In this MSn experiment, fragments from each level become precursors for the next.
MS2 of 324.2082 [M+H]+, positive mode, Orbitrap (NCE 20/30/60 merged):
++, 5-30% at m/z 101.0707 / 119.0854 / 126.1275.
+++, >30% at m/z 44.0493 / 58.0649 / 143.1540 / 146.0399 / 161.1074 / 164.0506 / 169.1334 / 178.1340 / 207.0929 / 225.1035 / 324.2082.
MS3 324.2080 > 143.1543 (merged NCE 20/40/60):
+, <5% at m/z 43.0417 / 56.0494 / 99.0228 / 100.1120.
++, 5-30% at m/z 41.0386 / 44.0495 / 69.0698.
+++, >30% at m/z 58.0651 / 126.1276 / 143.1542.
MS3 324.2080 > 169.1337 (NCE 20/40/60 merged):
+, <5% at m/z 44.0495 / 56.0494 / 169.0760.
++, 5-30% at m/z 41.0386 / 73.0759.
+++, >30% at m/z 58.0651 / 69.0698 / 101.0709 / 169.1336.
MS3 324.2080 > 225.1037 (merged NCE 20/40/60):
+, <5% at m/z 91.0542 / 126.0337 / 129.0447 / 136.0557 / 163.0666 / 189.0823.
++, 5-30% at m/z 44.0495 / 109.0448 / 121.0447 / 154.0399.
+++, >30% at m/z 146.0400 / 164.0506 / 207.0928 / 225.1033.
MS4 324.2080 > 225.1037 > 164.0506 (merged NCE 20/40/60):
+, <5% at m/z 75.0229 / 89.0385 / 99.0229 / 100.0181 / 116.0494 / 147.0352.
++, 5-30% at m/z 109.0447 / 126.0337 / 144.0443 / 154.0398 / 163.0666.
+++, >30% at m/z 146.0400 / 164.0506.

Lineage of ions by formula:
C17H27FN3O2+ -(C9H8FNO2)-> C8H19N2+
C17H27FN3O2+ -(C8H10FNO)-> C9H17N2O+
C17H27FN3O2+ -(C6H13N)-> C11H14FN2O2+ -(C2H7NO)-> C9H7FNO+
Question: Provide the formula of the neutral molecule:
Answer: C17H26FN3O2
Question: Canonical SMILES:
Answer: CN(CCNC(=O)NCC(O)c1cccc(F)c1)C1CCCC1
